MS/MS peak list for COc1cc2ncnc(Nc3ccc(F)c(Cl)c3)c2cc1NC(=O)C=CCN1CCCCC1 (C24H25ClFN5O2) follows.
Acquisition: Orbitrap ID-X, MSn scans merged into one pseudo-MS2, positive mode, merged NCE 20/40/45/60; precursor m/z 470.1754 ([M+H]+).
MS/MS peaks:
INTENSE (above 30% of base peak) at m/z 124.1120 [C8H14N+],470.1747 [C24H26ClFN5O2+],128.1068,152.1068 [C9H14NO+],319.0752.
MODERATE (5-30%) at m/z 304.0520,84.0806 [C5H10N+],215.0813,385.0852,357.0904,188.0704,96.0442 [C5H6NO+].
